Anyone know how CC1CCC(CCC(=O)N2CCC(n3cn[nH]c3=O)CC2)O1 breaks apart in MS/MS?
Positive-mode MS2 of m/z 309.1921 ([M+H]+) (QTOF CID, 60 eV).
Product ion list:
#Peak m/z, I(rel), annotation
169.110, 116, C7H13N4O+
152.082, 107, C7H10N3O+
124.051, 152, C5H6N3O+
95.086, 717, C7H11+
93.071, 180, C7H9+
86.035, 112, C2H4N3O+
85.029, 93, C4H5O2+
84.082, 645, C5H10N+
81.071, 1000, C6H9+
79.055, 764, C6H7+
77.040, 260, C6H5+
